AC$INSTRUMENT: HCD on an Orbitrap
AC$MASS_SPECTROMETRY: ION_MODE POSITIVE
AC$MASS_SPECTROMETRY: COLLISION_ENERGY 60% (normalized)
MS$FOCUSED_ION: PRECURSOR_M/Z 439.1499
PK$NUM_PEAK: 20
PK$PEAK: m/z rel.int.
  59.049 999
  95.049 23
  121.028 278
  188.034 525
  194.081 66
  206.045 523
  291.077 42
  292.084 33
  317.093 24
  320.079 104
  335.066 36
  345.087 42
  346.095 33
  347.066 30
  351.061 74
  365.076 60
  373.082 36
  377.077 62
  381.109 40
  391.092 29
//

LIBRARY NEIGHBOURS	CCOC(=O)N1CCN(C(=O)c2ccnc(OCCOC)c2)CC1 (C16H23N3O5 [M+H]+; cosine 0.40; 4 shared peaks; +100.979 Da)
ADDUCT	[M+H]+
FORMULA	C23H22N2O7
PRECURSOR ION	C23H23N2O7+
FRAGMENTS	381.109 C20H17N2O6+, 377.077 C20H13N2O6+, 373.082 C21H13N2O5+, 365.076 C19H13N2O6+, 345.087 C20H13N2O4+, 320.079 C18H12N2O4+, 121.028 C7H5O2+, 59.049 C3H7O+
GROUPS	methoxy; benzene ring; pyrimidine
SMILES	COCCn1c(-c2cc(OC)c(OC)c(OC)c2)nc2oc3ccccc3c(=O)c2c1=O
